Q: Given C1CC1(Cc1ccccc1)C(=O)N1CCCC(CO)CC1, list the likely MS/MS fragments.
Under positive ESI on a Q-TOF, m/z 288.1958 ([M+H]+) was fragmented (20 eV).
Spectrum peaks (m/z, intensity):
<pre>
'159.0809' '100' "C11H11O+",
'288.1961' '84' "C18H26NO2+",
'131.0861' '24' "C10H11+",
'112.1126' '23' "C7H14N+",
'156.1022' '22' "C8H14NO2+",
'138.0916' '8' "C8H12NO+",
'128.1076' '7' "C7H14NO+",
'88.0399' '5',
'95.0859' '5' "C7H11+",
'91.0548' '4' "C7H7+",
'117.0705' '3' "C9H9+",
'114.0553' '2' "C5H8NO2+",
'83.0862' '2' "C6H11+"
</pre>
